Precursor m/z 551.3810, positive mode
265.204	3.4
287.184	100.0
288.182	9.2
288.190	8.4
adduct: [2M+Na]+
neutral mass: 264.1950
formula: C14H24N4O
fragments: 287.184 C14H24N4NaO+
instrument: Bruker timsTOF Pro 2
collision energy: 20/40/60 eV combined
ccs: 227.5
